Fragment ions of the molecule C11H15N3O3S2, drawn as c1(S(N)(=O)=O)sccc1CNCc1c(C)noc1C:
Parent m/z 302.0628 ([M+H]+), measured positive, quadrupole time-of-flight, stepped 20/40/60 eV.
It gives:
[68.051,8], [95.991,3], [110.061,100], [139.963,4], [175.984,19], [193.011,22], [302.064,4]
Ion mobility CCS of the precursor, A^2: 166.2
